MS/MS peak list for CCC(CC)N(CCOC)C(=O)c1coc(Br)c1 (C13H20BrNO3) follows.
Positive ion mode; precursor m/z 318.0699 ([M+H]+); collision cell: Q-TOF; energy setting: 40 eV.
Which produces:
#ProductMz	Rel. Int.
116.9338	3
144.9287	6
172.9236	100
215.9656	37
